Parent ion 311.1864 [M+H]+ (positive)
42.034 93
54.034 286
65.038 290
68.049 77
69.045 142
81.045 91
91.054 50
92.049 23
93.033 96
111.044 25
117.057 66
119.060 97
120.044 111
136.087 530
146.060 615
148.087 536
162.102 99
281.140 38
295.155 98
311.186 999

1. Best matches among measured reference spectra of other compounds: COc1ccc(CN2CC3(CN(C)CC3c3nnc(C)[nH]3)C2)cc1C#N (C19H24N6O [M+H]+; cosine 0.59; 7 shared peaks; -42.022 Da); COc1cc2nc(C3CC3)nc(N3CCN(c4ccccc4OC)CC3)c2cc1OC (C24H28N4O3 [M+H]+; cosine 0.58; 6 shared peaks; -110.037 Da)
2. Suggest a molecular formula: C18H22N4O
3. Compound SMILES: COc1ccccc1N1CCN(c2ccnc(C3CC3)n2)CC1
4. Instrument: Orbitrap ID-X, MSn scans merged into one pseudo-MS2
5. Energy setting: NCE 20/40/45/60 merged
